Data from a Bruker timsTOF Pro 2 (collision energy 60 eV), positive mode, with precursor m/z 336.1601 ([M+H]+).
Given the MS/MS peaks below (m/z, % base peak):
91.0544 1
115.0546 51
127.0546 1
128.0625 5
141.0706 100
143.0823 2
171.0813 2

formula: C21H21NO3
smiles: COc1ccc2ccccc2c1CNCc1cccc2c1OCCO2
